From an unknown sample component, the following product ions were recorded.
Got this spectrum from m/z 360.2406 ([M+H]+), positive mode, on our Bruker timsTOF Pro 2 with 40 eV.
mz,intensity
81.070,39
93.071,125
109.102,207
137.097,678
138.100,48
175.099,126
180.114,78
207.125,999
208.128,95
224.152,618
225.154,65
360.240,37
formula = C19H29N5O2
smiles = COC1CC(CNC(=O)C=C2CCC(C)CC2)N(c2cc(N)ncn2)C1
